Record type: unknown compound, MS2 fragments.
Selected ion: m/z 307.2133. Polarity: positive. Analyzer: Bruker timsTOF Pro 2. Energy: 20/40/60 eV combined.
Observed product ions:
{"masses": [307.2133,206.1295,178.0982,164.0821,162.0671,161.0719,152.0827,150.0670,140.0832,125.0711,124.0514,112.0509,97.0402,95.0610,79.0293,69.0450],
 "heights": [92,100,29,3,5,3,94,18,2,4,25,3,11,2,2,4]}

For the [M+H]+ case the neutral comes to 307.2133 - 1.0073 = 306.2060 Da.
A 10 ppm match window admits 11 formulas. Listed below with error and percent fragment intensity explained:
C9H26N10S -0.8 ppm, 98%
C16H26N4O2 +1.5 ppm, 100%
C14H31N2O3P -3.9 ppm, 92%
C11H27ClN8 +4.3 ppm, 92%
C14H25F3N4 +9.4 ppm, 92%
C16H26N4O2 and C9H26N10S explain the fragments about equally well. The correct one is C16H26N4O2 (+1.5 ppm, RDBE 6).
Given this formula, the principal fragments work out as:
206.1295 C11H16N3O+, loss of C5H11NO
178.0982 C9H12N3O+, loss of C7H15NO
162.0671 C8H8N3O+, loss of C8H19NO
152.0827 C7H10N3O+, loss of C9H17NO
150.0670 C7H8N3O+, loss of C9H19NO
124.0514 C5H6N3O+, loss of C11H21NO
97.0402 C4H5N2O+, loss of C12H22N2O
Annotation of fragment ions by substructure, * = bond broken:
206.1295 *C1CCN(c2nccn(CC)c2=O)CC1
97.0402 *c1nccn(*)c1=O
Verdict: CCn1ccnc(N2CCC(NC3CCCOC3)CC2)c1=O (formula C16H26N4O2).
